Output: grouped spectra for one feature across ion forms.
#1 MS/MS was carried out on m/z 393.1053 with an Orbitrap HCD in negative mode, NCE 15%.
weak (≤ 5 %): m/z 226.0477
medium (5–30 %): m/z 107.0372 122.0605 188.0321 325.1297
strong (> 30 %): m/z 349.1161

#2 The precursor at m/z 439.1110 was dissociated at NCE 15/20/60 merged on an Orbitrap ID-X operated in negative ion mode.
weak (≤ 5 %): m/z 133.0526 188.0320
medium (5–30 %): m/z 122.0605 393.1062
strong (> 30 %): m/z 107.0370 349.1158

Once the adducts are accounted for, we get 394.1126 from 393.1053 as [M-H]-; 394.1128 from 439.1110 as [M+HCOO]-.
- what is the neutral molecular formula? C19H17F3N2O4
- Top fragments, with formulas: from the [M+HCOO]- precursor, 393.1062 C19H16F3N2O4-; 349.1158 C18H16F3N2O2-; 122.0605 C7H8NO-; 107.0370 C6H5NO-
- Suggested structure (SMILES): C(F)(F)(F)c1cccc(C(=O)NCC2CN(c3ccc(OC)cc3)C(=O)O2)c1
